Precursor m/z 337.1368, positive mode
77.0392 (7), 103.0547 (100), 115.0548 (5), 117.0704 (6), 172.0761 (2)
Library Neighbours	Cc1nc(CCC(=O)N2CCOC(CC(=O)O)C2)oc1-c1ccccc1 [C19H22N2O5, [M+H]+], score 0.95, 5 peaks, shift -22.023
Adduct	[M+H]+
Neutral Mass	336.1285
Formula	C17H18F2N2O3
Fragments	77.0392 C3H6FO+
Smiles	c1ccccc1-c1oc(CCC(=O)N2CC(O)(C(F)F)C2)nc1C
Instrument	Bruker timsTOF Pro 2
Collision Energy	60 eV
Ccs	182.1
